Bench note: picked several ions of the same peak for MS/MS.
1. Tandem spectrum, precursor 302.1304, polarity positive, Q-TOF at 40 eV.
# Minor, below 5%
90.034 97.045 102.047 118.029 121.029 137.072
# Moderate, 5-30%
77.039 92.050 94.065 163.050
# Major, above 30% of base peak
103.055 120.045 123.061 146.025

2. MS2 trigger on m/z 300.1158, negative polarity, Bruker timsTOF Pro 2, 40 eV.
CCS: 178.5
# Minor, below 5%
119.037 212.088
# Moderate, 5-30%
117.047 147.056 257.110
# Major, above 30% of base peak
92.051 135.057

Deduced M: 301.1231 from 302.1304 as [M+H]+; 301.1231 from 300.1158 as [M-H]-.
{"formula": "C16H16FN3O2", "fragments": "from the [M-H]- precursor, 257.110 C15H14FN2O-, 212.088 C14H11FN-, 147.056 C8H7N2O-, 119.037 C7H5NO-", "smiles": "c1cc(F)ccc1CCNC(=O)c1ccc(NC(N)=O)cc1", "name": "4-(carbamoylamino)-N-[2-(4-fluorophenyl)ethyl]benzamide"}
